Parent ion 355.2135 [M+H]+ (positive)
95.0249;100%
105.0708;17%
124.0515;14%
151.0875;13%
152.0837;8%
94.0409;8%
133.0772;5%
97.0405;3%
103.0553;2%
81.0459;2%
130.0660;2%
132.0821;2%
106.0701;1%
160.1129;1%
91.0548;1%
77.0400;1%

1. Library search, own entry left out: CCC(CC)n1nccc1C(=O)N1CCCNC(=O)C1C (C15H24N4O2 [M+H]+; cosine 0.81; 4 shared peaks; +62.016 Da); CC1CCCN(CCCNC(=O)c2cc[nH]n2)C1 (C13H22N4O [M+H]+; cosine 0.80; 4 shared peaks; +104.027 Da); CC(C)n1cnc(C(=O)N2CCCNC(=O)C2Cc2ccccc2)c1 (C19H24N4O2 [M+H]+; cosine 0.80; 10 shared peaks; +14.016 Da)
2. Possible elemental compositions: C20H26N4O2 (+1.8 ppm), C18H36Cl2O2 (-8.5 ppm), C25H26N2 (-9.5 ppm); 41 CHNOPSFCl formulas within 10 ppm
3. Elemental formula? C20H26N4O2
4. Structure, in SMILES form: CC(C)Cn1nccc1C(=O)N1CCCNC(=O)C1Cc1ccccc1
5. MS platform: Bruker timsTOF Pro 2
6. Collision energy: 60 eV
7. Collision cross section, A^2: 181.2
